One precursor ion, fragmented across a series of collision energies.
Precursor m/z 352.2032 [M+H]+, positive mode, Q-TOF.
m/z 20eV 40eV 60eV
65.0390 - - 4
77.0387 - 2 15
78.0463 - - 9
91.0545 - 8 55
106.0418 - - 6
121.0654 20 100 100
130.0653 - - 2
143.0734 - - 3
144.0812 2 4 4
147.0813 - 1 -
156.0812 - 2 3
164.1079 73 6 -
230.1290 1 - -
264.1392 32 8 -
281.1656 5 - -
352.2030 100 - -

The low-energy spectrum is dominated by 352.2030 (C21H26N3O2+), the high-energy spectrum by 121.0654 (C8H9O+).
{"fragments": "164.1079 C10H14NO+; 121.0654 C8H9O+; 91.0545 C7H7+; 77.0387 C6H5+", "formula": "C21H25N3O2", "smiles": "C(CNC(=O)CN(C)Cc1cccc(OC)c1)c1c[nH]c2ccccc12"}
